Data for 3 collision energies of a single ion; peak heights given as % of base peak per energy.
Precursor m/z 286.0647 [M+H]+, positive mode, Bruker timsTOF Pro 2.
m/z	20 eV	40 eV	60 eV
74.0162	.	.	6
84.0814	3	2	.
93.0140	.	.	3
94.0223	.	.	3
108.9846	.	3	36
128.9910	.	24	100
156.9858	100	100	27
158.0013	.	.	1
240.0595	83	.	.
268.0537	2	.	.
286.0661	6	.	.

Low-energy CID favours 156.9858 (C7H3ClFO+), whereas high-energy CID favours 128.9910 (C6H3ClF+).
Product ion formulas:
240.0595 C12H12ClFNO+, 156.9858 C7H3ClFO+, 128.9910 C6H3ClF+
Neutral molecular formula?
C13H13ClFNO3
Enter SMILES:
O=C(O)C1CCCCN1C(=O)c1cccc(F)c1Cl
Known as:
(2R)-1-(2-chloro-3-fluorobenzoyl)piperidine-2-carboxylic acid
